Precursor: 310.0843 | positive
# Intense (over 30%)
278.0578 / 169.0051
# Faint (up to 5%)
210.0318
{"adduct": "[M+H]+", "formula": "C15H16ClNO4", "smiles": "COc1ccc(Cl)cc1C(=O)NCC(OC)c1ccco1", "instrument": "Orbitrap ID-X", "collision_energy": "NCE 15"}
